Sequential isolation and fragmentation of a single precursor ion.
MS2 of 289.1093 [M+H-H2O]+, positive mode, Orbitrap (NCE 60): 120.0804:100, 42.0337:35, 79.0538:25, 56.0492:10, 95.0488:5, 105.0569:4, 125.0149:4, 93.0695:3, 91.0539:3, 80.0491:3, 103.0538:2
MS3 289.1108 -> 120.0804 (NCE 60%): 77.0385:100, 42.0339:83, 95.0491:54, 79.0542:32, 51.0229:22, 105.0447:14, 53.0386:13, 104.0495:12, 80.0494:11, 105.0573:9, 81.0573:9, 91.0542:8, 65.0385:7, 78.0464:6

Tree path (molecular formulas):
C16H18ClN2O+ -(C8H8ClNO)-> C8H10N+
Elemental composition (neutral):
C16H19ClN2O2
Suggested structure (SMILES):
Cn1cccc1C(O)CCNC(=O)Cc1ccccc1Cl
